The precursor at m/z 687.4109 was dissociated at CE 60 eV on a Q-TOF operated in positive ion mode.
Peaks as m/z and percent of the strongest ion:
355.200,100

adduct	[2M+Na]+
formula	C19H28N2O3
